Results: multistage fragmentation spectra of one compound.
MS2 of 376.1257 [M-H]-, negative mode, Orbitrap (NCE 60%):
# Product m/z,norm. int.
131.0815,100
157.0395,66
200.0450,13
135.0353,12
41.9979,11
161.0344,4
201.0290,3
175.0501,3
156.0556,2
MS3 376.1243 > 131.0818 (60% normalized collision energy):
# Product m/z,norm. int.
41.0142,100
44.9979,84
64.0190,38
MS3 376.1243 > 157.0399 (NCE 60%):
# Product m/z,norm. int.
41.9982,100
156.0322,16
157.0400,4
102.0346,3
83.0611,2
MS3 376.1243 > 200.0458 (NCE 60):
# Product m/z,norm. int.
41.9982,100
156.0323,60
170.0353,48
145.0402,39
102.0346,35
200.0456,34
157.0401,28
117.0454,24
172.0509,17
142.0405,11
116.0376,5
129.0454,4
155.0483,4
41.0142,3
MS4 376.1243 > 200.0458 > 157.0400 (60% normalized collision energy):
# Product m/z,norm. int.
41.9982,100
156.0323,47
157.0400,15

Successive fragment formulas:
C16H18N5O6- -(C11H7N3O4)-> C5H11N2O2-
C16H18N5O6- -(C7H13N3O5)-> C9H5N2O-
C16H18N5O6- -(C6H12N2O4)-> C10H6N3O2- -(CHNO)-> C9H5N2O-
1. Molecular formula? C16H19N5O6
2. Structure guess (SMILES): c12ccccc1c(=O)n(CC(=O)NC(CCCNC(N)=O)C(=O)O)c(=O)[nH]2
